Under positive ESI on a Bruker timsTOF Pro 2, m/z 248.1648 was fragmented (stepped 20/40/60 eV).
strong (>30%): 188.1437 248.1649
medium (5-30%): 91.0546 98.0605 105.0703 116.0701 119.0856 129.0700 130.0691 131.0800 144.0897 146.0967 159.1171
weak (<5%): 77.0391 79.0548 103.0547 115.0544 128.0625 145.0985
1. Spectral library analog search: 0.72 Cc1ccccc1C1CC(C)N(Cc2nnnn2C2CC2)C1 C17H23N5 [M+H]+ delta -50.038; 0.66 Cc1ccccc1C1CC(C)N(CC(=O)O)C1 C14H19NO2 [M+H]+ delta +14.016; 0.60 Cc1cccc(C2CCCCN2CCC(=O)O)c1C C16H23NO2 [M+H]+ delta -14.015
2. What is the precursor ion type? [M+H]+
3. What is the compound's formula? C15H21NO2
4. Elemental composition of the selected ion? C15H22NO2+
5. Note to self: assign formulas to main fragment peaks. 188.1437 C13H18N+; 159.1171 C12H15+; 146.0967 C10H12N+; 129.0700 C10H9+; 116.0701 C5H10NO2+; 105.0703 C8H9+; 98.0605 C5H8NO+; 91.0546 C7H7+
6. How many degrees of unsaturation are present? 6
7. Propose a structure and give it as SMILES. C(CN1CC(c2ccccc2C)CC1C)C(=O)O
